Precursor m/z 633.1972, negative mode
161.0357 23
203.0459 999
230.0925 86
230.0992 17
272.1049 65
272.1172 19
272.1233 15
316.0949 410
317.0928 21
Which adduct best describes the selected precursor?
[2M-H]-
Elemental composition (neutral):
C15H15N3O5
Give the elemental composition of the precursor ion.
C30H29N6O10-
Annotate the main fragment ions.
316.0949 C15H14N3O5-, 272.1049 C14H14N3O3-, 230.0925 C12H12N3O2-
Which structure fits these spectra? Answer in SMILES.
Cc1nc(-c2cccc(C(=O)N3CCOCC3C(=O)O)c2)no1
Which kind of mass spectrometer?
Bruker timsTOF Pro 2
CE:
40 eV
CCS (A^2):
229.3
